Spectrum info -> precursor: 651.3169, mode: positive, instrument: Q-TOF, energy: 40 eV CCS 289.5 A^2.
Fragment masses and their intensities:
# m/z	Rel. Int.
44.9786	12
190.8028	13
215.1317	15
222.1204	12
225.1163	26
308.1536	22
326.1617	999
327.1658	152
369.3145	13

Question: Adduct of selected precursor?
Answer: [2M+H]+
Question: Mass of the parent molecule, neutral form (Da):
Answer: 325.1539
Question: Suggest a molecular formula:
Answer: C17H19N5O2
Question: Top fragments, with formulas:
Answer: 326.1617 C17H20N5O2+
Question: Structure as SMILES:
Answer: O=C1CCC(C(=O)N2CCCC2c2nc(-c3ccccc3)n[nH]2)N1
